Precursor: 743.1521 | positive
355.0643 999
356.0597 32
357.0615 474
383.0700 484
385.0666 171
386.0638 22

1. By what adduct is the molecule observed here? [2M+Na]+
2. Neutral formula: C17H17ClN4OS
3. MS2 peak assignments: 383.0700 C17H17ClN4NaOS+; 355.0643 C17H17ClN2NaOS+
4. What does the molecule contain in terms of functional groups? amide; benzene ring; thiazole; aryl chloride; alkyne
5. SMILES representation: C#CCCC1(CCNC(=O)CCc2nc3cc(Cl)ccc3s2)N=N1
6. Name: N-{2-[3-(but-3-yn-1-yl)-3H-diazirin-3-yl]ethyl}-3-(5-chloro-1,3-benzothiazol-2-yl)propanamide
7. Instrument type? Bruker timsTOF Pro 2
8. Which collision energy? 40 eV
9. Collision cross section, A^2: 253.1
